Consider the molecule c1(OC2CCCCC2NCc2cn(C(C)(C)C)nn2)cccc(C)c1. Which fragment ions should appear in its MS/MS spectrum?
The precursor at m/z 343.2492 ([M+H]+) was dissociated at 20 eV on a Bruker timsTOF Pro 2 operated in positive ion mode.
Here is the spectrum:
343.250|1000 (C20H31N4O+)
287.187|458 (C16H23N4O+)
179.130|125 (C9H15N4+)
151.123|115
134.097|81 (C9H12N+)
235.192|80 (C13H23N4+)
259.181|79
315.243|65
110.097|48 (C7H12N+)
98.097|48 (C6H12N+)
190.098|26 (C10H12N3O+)
218.154|24 (C14H20NO+)
206.155|21 (C13H20NO+)
